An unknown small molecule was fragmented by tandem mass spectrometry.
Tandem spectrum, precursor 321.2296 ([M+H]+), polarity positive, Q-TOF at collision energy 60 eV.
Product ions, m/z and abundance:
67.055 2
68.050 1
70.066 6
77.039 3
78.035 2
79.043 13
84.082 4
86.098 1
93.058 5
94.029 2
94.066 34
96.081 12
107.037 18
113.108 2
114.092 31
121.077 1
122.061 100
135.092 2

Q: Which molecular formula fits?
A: C17H28N4O2
Q: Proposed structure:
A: CCc1[nH]ccc1C(=O)NC1CCN(CCN2CCOCC2)C1
